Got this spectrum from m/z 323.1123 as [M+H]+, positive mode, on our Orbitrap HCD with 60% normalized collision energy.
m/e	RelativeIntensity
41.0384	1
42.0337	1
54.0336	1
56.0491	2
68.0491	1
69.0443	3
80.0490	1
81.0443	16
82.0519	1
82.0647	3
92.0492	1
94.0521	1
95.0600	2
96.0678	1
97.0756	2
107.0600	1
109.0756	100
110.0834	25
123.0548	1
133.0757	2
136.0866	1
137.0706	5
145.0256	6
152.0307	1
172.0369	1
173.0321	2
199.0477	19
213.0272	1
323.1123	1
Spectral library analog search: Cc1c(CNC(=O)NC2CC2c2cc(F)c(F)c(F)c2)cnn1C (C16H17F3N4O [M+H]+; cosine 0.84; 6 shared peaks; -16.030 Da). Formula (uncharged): C15H13F3N4O. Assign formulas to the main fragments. 199.0477 C9H6F3N2+; 145.0256 C7H4F3+; 110.0834 C6H10N2+; 109.0756 C6H9N2+; 81.0443 C4H5N2+. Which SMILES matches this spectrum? CCc1nccn1Cc1nc(-c2cccc(C(F)(F)F)c2)no1.
